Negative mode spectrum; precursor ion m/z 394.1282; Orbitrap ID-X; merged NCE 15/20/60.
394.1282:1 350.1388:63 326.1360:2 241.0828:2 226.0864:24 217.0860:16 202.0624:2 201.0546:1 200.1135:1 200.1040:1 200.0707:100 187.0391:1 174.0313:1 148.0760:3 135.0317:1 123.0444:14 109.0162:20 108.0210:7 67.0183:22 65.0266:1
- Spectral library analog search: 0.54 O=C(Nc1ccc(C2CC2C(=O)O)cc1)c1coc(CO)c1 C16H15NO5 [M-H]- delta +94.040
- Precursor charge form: [M-H]-
- Composition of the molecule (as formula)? C22H21NO6
- Assigned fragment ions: 350.1388 C21H20NO4-; 226.0864 C14H12NO2-; 217.0860 C13H13O3-; 200.0707 C12H10NO2-; 109.0162 C5H3NO2-
- SMILES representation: COc1ccc2c(C)c(CCC(=O)NC(C(=O)O)c3ccccc3)c(=O)oc2c1
- What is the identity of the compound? 2-[3-(7-METHOXY-4-METHYL-2-OXO-2H-CHROMEN-3-YL)PROPANAMIDO]-2-PHENYLACETIC ACID
